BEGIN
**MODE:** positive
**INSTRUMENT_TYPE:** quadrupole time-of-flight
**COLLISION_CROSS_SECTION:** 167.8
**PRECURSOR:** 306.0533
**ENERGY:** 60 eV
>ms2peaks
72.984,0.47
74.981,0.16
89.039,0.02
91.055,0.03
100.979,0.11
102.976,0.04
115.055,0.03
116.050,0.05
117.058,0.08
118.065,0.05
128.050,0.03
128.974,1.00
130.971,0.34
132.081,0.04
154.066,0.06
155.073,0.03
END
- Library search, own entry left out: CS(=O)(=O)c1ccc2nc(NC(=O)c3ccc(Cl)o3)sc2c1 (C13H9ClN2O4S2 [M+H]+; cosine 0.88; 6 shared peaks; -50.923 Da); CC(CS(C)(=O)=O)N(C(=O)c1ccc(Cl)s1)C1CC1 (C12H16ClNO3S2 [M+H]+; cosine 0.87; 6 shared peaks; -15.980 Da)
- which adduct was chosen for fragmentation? [M+H]+
- Best-fit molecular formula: C15H12ClNO4
- Key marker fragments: 91.055 = benzyl/tropylium
- Hydrogen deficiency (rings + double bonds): 10
- Structure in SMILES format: COC(=O)c1ccc2c(c1)CCN2C(=O)c1ccc(Cl)o1
